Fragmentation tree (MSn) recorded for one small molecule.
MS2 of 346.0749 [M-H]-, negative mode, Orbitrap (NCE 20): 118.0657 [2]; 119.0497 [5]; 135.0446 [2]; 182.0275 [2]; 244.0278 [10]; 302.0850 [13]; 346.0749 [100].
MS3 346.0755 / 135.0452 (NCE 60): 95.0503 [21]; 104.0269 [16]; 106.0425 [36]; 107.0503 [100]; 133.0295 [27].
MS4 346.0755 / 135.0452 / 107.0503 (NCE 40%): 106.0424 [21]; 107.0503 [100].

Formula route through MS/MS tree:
C17H16NO5S-, minus C9H9NO3S gives C8H7O2-, minus CO gives C7H7O-
1. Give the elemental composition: C17H17NO5S
2. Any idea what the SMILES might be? O=C(O)c1cccc(CCNS(=O)(=O)c2ccc3c(c2)CCO3)c1
3. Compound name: 3-[2-(2,3-dihydro-1-benzofuran-5-sulfonamido)ethyl]benzoic acid
